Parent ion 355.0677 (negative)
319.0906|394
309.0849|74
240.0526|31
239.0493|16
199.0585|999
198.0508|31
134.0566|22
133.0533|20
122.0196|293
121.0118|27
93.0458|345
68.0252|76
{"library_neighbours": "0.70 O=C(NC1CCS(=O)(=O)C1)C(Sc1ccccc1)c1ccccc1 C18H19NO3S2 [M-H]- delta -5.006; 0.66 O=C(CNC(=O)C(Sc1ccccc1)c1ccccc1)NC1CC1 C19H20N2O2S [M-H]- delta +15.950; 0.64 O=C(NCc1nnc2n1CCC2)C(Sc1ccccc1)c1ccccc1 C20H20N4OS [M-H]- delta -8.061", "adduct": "[M+Cl]-", "neutral_mass": "320.0983", "formula": "C19H16N2OS", "smiles": "O=C(Nc1ccncc1)C(Sc1ccccc1)c1ccccc1", "instrument": "Orbitrap ID-X, MSn scans merged into one pseudo-MS2", "collision_energy": "NCE 15/20/40/60 merged"}
